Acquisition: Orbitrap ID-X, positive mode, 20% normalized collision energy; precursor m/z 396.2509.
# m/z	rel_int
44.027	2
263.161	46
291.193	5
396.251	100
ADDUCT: [M+H]+
FORMULA: C21H29N7O
FRAGMENTS: 291.193 C14H23N6O+; 263.161 C12H19N6O+
SMILES: COCCCNc1nc(N2CCN(Cc3ccccc3)CC2)nc2c1cnn2C
